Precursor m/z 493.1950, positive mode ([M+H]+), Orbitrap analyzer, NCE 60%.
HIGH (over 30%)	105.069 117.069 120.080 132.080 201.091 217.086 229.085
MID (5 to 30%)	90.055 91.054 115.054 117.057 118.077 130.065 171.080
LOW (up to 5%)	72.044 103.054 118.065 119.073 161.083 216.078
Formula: C27H28N2O7
Fragments: 229.085 C14H13O3+; 201.091 C13H13O2+; 132.080 C9H10N+; 120.080 C8H10N+; 105.069 C8H9+
Diagnostic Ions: 120.080 = phenylalanine immonium; 91.054 = benzyl/tropylium
Smiles: Cc1c(OCC(=O)NC(Cc2ccccc2)C(=O)NCCC(=O)O)ccc2c3c(c(=O)oc12)CCC3
Name: EiM07-17364
